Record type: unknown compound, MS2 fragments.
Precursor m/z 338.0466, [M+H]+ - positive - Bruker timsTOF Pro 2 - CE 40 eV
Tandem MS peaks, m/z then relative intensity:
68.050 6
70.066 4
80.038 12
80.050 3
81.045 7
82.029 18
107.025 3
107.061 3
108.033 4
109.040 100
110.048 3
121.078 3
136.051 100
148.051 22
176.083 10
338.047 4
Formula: C15H13Cl2N3O2
Smiles: O=C(c1ccnnc1)N1CCC(Oc2ccc(Cl)c(Cl)c2)C1
